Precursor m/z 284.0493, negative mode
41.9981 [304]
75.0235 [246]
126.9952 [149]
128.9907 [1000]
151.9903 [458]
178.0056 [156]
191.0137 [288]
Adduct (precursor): [M-H]-
Candidate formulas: C13H13ClFNO3 (-0.8 ppm), C11H9F2N3O4 (+1.6 ppm), C14H11N3O2S (-2.2 ppm), C6H13ClFN7OS (-3.2 ppm), C7H13F5NO3P (+4.4 ppm); 20 CHNOPSFCl formulas within 5 ppm
Anyone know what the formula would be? C13H13ClFNO3
What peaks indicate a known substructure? 41.9981 = cyanate
Substructure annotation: carboxylic acid; amide; benzene ring; aryl fluoride; aryl chloride
Resolved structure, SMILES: O=C(NC1(C(=O)O)CCCC1)c1cc(Cl)ccc1F
Instrument: Orbitrap ID-X
Collision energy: 60% (normalized)
